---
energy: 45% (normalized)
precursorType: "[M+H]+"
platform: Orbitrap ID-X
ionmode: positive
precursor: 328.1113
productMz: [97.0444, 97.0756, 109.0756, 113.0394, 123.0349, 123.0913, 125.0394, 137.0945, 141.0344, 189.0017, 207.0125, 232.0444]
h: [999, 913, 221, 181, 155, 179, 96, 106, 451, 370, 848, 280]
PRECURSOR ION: C14H19FN3O3S+
FORMULA: C14H18FN3O3S
RDBE: 7
SMILES: COc1ccc(F)cc1S(=O)(=O)NCCn1nc(C)cc1C
